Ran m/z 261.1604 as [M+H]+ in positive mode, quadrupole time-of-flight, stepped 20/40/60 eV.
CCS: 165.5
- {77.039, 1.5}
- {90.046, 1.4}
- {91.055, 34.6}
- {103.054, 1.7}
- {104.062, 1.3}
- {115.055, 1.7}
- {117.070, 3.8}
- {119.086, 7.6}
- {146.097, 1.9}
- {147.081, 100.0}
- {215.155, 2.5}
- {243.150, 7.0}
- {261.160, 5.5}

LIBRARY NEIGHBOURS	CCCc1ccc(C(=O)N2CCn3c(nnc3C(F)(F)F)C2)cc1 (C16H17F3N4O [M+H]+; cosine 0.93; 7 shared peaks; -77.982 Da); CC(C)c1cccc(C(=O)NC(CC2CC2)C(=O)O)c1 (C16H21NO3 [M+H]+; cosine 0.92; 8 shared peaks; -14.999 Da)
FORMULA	C15H20N2O2
FRAGMENTS	243.150 C15H19N2O+; 147.081 C10H11O+; 119.086 C9H11+; 117.070 C9H9+; 91.055 C7H7+
DIAGNOSTIC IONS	91.055 = benzyl/tropylium
SMILES	CCCc1ccc(C(=O)NC2CCCNC2=O)cc1
